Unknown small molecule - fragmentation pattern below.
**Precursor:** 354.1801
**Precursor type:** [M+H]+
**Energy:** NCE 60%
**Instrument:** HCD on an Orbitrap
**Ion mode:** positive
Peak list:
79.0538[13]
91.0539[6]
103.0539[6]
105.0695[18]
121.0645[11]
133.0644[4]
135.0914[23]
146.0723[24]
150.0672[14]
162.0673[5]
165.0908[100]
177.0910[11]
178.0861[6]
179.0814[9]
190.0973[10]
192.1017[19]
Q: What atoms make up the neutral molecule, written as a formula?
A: C20H23N3O3
Q: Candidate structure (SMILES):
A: c12nnc(C(=O)N3CCc4cc(OC)c(OC)cc4C3)cc1CCCC2
